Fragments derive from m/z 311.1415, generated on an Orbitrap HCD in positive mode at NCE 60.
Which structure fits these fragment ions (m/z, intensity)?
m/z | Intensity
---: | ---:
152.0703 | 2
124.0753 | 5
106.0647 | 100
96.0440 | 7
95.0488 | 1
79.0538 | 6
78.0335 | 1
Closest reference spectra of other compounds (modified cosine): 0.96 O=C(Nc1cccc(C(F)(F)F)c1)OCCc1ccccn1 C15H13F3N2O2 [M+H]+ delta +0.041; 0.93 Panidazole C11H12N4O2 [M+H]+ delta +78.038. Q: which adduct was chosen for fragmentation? [M+H]+. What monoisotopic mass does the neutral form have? 310.1351. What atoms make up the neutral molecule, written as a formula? C15H22N2O3S. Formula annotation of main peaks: 106.0647 C7H8N+; 96.0440 C5H6NO+; 79.0538 C6H7+. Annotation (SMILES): C1CN(C(=O)c2ncccc2CC)CCCC1S(C)(=O)=O.
